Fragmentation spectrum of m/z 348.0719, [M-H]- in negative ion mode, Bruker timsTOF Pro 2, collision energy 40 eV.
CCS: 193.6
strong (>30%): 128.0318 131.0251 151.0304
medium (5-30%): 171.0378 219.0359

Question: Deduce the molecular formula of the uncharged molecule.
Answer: C17H14ClF2N3O
Question: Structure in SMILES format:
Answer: O=C(NCCc1c[nH]c2cc(Cl)ccc12)C(F)(F)c1cccnc1
Question: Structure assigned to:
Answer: N-[2-(6-chloro-1H-indol-3-yl)ethyl]-2,2-difluoro-2-(pyridin-3-yl)acetamide
